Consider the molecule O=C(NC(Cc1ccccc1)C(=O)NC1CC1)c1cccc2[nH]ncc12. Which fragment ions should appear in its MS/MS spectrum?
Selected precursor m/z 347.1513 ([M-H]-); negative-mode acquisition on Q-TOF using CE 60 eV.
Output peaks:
88.0320   5,
115.0287   2 = C7H3N2-,
116.0380   100 = C7H4N2-,
117.0458   40 = C7H5N2-,
128.0363   2 = C8H4N2-,
130.0542   3,
142.0407   15 = C8H4N3-,
144.0451   4 = C9H6NO-,
160.0517   10 = C8H6N3O-,
171.0437   3,
172.0502   7 = C9H6N3O-
Collision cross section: 187.8
